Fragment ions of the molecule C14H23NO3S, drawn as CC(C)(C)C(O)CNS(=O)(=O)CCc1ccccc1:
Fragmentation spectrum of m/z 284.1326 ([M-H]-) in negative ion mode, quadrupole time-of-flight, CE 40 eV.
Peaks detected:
abundant:
114.092 [C6H12NO-]	116.108 [C6H14NO-]
less abundant:
63.962 [O2S-]	64.971 [HO2S-]	75.987 [CH2NOS-]	79.981 [H2NO2S-]
